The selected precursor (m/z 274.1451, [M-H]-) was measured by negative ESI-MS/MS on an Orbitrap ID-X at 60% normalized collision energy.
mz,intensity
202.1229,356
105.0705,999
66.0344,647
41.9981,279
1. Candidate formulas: C16H21NO3 (+0.8 ppm), C13H22FNO4 (-3.3 ppm), C11H22ClN5O (+4.0 ppm); 6 CHNOPSFCl formulas within 5 ppm
2. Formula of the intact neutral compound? C16H21NO3
3. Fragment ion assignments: 202.1229 C13H16NO-; 105.0705 C8H9-; 66.0344 C4H4N-; 41.9981 CNO-
4. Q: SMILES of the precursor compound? Cc1ccc(C(=O)N(CCC(=O)O)CC2CC2)cc1C
